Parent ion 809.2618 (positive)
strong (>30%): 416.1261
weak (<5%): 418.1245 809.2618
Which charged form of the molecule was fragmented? [2M+Na]+. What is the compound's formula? C18H23N3O5S. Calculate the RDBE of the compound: 9. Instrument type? Bruker timsTOF Pro 2. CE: 20 eV. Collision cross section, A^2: 289.5.
